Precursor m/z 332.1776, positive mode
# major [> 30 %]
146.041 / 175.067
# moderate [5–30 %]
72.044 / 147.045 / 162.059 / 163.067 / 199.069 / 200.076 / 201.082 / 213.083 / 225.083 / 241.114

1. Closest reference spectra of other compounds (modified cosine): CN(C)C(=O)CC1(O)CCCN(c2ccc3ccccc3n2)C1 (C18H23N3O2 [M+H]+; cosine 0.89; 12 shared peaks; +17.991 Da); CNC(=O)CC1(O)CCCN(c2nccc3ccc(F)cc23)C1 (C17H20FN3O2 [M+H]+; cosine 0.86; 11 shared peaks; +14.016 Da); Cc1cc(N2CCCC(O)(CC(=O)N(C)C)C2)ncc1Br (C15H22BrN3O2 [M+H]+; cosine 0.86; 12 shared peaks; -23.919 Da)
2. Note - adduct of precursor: [M+H]+
3. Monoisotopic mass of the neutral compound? 331.1696
4. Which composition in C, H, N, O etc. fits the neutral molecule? C18H22FN3O2
5. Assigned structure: CN(C)C(=O)CC1(O)CCCN(c2nccc3ccc(F)cc23)C1
6. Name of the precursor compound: 2-[1-(7-fluoroisoquinolin-1-yl)-3-hydroxypiperidin-3-yl]-N,N-dimethylacetamide
7. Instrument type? Bruker timsTOF Pro 2
8. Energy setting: 60 eV
9. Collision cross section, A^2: 175.0
